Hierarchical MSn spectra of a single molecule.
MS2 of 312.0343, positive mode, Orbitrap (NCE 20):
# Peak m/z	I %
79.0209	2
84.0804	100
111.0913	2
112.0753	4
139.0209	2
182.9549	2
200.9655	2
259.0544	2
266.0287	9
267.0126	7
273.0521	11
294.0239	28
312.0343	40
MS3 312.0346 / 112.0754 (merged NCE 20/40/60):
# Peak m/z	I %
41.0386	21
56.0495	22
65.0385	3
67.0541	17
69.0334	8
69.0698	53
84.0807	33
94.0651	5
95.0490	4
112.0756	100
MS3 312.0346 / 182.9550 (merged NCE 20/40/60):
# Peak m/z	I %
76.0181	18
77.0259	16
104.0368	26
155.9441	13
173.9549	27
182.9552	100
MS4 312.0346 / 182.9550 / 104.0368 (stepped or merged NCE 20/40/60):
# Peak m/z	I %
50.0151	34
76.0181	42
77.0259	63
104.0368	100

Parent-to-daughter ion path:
C12H15BrN3O2+, minus C6H5BrN2O gives C6H10NO+
C12H15BrN3O2+, minus C6H11NO2 gives C6H4BrN2+, minus Br gives C6H4N2+
Adduct: [M+H]+
Formula: C12H14BrN3O2
Smiles: O=C(NC1CCCCNC1=O)c1ccc(Br)cn1
